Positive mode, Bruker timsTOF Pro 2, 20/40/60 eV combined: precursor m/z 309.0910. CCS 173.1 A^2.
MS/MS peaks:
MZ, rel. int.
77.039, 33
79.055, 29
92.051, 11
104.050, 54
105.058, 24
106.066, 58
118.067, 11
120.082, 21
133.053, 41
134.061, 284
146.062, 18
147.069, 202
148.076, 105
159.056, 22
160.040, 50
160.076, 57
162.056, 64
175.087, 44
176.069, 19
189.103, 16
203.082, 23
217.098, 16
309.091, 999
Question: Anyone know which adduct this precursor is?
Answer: [M+H]+
Question: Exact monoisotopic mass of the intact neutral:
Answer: 308.0831
Question: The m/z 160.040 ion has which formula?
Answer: C9H6NO2+
Question: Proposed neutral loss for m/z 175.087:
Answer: C4H6O3S
Question: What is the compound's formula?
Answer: C14H16N2O4S
Question: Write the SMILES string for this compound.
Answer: c1cc(C)nc2cc(C(=O)N3CCS(=O)(=O)CC3C)oc12
Question: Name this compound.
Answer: 3-methyl-4-{5-methylfuro[3,2-b]pyridine-2-carbonyl}-1lambda6-thiomorpholine-1,1-dione
